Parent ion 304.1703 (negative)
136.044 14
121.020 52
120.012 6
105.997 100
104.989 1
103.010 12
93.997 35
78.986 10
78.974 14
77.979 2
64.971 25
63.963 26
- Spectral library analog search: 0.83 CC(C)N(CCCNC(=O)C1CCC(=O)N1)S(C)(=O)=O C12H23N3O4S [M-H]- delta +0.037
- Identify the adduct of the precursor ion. [M-H]-
- Monoisotopic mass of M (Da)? 305.1773
- Formulas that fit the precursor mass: C13H24F5NO (-0.8 ppm), C13H27N3O3S (+0.9 ppm), C16H23F4N (+3.0 ppm), C18H24FNO2 (-5.0 ppm), C13H24FN3O4 (+8.2 ppm); 15 CHNOPSFCl formulas within 10 ppm
- Which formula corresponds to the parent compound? C13H27N3O3S
- Main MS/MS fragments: 136.044 C4H10NO2S-, 121.020 C3H7NO2S-, 105.997 C2H4NO2S-, 103.010 C3H5NOS-, 93.997 CH4NO2S-, 78.974 HNO2S-, 64.971 HO2S-, 63.963 O2S-
- Which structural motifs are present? sulfonamide; urea; piperidine
- Candidate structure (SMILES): CC(C)NS(=O)(=O)CCNC(=O)N1CCC(C)C(C)C1
- Which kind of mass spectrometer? Bruker timsTOF Pro 2
- Which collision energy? 60 eV
- CCS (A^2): 173.7
